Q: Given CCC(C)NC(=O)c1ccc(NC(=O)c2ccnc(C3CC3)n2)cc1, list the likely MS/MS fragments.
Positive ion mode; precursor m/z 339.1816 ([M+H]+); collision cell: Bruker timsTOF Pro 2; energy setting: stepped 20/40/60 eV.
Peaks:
Peak m/z;rel_int;assignment
90.0340;45;C6H4N+
92.0499;105;C6H6N+
118.0290;34;C7H4NO+
119.0609;693;C7H7N2+
120.0539;132;C6H6N3+
121.0289;57;
121.0763;112;C7H9N2+
145.0402;21;C8H5N2O+
146.0241;233;C8H4NO2+
163.0507;87;C8H7N2O2+
165.0659;57;C8H9N2O2+
222.1028;77;C14H12N3+
240.1131;36;C14H14N3O+
265.1086;128;C15H13N4O+
266.0929;340;C15H12N3O2+
283.1191;297;C15H15N4O2+
339.1821;1000;C19H23N4O2+
Ion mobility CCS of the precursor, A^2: 195.3
